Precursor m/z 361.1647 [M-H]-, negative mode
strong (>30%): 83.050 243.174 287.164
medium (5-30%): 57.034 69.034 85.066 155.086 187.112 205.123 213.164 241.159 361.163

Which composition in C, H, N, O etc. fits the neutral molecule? C20H26O6. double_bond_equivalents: 8. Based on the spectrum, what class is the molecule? Terpene lactones. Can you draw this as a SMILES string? CC1CCC23COC(=O)C2=CC(O)CC3C1(C)CCC1=CC(O)OC1=O. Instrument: Orbitrap ID-X. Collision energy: 45% (normalized).
